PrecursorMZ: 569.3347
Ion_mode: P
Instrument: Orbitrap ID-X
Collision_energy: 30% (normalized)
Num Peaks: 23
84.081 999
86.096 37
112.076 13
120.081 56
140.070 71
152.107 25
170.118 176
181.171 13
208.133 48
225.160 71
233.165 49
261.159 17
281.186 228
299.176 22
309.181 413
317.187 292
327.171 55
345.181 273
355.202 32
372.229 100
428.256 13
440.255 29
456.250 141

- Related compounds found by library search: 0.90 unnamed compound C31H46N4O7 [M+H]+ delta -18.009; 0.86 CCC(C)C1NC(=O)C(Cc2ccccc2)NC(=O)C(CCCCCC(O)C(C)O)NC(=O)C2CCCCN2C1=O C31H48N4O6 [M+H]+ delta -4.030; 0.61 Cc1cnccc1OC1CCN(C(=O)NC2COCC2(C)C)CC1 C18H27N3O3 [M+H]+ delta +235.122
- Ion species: [M+H]+
- Neutral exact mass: 568.3261
- Formulas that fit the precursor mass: C21H42F6N8O3 (-1.7 ppm), C29H46F6N2S (-2.1 ppm), C31H44N4O6 (+2.4 ppm); 122 CHNOPSFCl formulas within 5 ppm
- Molecular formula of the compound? C31H44N4O6
- Can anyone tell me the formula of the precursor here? C31H45N4O6+
- Rings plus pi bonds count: 12
- Which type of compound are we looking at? Amino acids, peptides, and analogues
- Best-matching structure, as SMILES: CC(C)CC1NC(=O)C(Cc2ccccc2)NC(=O)C(CCCCCC(=O)C2CO2)NC(=O)C2CCCCN2C1=O
